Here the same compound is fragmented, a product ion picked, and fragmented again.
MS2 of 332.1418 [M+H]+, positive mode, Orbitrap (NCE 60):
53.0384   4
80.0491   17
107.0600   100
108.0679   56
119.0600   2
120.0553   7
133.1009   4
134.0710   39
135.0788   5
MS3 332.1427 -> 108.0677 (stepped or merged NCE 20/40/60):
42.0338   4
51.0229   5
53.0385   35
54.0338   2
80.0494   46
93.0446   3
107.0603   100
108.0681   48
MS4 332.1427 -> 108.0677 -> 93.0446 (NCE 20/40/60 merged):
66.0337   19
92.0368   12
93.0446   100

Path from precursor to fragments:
C17H22N3O2S+ -(C11H14NO2S)-> C6H8N2+ -(CH3)-> C5H5N2+
1. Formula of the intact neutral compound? C17H21N3O2S
2. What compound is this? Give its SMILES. Cc1cc(C)c(C)c(S(=O)(=O)N2CCc3ncncc3C2)c1C
